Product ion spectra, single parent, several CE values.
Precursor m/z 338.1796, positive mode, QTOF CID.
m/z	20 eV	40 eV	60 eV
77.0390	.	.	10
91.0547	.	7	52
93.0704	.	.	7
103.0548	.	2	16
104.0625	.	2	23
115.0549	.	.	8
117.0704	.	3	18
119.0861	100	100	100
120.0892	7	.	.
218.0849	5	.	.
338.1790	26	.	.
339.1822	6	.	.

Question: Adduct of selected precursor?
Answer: [M+H]+
Question: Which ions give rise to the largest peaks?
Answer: 119.0861 C9H11+, 117.0704 C9H9+, 104.0625 C8H8+, 103.0548 C8H7+, 91.0547 C7H7+, 77.0390 C6H5+
Question: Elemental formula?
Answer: C18H27NO3S
Question: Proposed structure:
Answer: CCc1cccc(CN(CC2CCCO2)C2CCS(=O)(=O)C2)c1
